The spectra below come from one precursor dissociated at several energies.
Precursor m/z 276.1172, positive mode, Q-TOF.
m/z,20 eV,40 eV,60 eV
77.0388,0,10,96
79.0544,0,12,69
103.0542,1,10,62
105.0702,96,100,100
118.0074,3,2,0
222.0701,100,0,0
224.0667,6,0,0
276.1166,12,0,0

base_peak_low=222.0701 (C10H12N3OS+); base_peak_high=105.0702 (C8H9+)
ADDUCT	[M+H]+
FRAGMENTS	222.0701 C10H12N3OS+, 105.0702 C8H9+, 103.0542 C8H7+, 79.0544 C6H7+, 77.0388 C6H5+
FORMULA	C14H17N3OS
NAME	3-(but-2-en-1-ylsulfanyl)-4-(2-phenylethyl)-4,5-dihydro-1H-1,2,4-triazol-5-one
SMILES	CC=CCSc1n[nH]c(=O)n1CCc1ccccc1
